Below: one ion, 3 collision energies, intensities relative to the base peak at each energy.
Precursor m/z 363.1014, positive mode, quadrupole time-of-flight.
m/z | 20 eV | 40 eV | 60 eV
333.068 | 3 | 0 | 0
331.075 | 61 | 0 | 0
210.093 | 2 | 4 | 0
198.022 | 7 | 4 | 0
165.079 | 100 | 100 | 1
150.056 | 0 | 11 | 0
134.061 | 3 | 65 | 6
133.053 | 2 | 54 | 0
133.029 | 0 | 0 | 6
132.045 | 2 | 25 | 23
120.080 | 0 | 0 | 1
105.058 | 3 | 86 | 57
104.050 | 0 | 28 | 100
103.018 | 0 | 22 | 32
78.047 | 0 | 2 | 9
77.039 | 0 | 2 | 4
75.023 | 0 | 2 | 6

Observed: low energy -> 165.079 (C9H11NO2+) base peak; high energy -> 104.050 (C7H6N+) base peak.
adduct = [M+H]+
fragments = 331.075 C16H15N2O4S+, 165.079 C9H11NO2+, 150.056 C8H8NO2+, 134.061 C8H8NO+, 133.053 C8H7NO+, 132.045 C8H6NO+, 105.058 C7H7N+, 104.050 C7H6N+
formula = C17H18N2O5S
smiles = CNC(=O)c1ccc(S(=O)(=O)N(C)c2ccccc2C(=O)OC)cc1
